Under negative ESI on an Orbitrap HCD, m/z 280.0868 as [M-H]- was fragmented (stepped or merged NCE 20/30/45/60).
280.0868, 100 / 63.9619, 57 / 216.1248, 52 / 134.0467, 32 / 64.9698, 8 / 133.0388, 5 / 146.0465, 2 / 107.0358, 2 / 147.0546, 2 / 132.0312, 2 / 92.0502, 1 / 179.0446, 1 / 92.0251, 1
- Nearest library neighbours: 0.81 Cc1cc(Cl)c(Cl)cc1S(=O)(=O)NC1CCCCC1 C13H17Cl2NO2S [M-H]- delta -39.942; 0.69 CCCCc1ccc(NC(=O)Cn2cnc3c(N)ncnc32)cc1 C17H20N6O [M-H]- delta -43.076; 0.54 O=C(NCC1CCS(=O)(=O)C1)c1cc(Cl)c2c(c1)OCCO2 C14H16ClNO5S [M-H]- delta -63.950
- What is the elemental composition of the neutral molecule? C11H15N5O2S
- Main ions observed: 216.1248 C11H14N5-, 134.0467 C5H4N5-, 133.0388 C5H3N5-, 64.9698 HO2S-, 63.9619 O2S-
- Which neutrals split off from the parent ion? O2S (sulfur dioxide) to 216.1248
- Predicted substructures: sulfone, pyrazole, pyrimidine
- Annotated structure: O=S1(=O)CCC(CNc2ncnc3[nH]ncc23)CC1
